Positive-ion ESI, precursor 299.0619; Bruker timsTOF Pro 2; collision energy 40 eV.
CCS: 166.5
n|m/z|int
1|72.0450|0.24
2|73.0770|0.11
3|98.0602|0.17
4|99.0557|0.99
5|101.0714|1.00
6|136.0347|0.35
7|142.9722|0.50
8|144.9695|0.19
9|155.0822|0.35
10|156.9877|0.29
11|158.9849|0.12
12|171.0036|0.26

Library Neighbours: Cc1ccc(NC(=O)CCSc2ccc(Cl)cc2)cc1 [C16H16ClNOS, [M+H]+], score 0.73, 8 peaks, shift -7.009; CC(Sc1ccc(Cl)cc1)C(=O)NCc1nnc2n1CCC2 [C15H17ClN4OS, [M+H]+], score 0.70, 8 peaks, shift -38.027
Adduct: [M+H]+
Neutral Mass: 298.0543
Candidate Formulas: C13H15ClN2O2S (+1.2 ppm), C11H20ClO3PS (-4.4 ppm), C14H7F5N2 (+5.7 ppm), C14H13F2O3P (-8.1 ppm), C7H15Cl2F3N4O (-9.7 ppm); 61 CHNOPSFCl formulas within 10 ppm
Formula: C13H15ClN2O2S
Smiles: c1cccc(Cl)c1SCCC(=O)N1CCNC(=O)C1
